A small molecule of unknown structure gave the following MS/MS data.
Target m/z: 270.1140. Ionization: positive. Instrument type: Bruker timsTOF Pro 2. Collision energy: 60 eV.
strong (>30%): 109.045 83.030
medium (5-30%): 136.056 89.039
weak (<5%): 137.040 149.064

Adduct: [M+H]+
Neutral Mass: 269.1063
Fragments: 137.040 C8H6FO+, 136.056 C8H7FN+, 109.045 C7H6F+
Diagnostic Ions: 109.045 = fluorobenzyl
Formula: C13H16FNO4
Smiles: COCC(C)(NC(=O)c1cc(C)cc(F)c1)C(=O)O
Name: 2-[(3-fluoro-5-methylphenyl)formamido]-3-methoxy-2-methylpropanoic acid
